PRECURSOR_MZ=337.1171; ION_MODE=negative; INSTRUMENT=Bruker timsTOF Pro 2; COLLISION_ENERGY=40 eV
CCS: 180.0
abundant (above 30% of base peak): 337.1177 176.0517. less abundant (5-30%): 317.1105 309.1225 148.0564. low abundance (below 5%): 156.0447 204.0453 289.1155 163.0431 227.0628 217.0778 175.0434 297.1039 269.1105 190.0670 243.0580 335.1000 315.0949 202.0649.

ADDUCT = [M-H]-
NEUTRAL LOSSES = FH (hydrogen fluoride) to 317.1105, CO (carbon monoxide) to 309.1225
FORMULA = C17H17F3N2O2
SMILES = Cc1cc(F)c2nc(O)cc(C(=O)N3CCC(C(F)F)CC3)c2c1
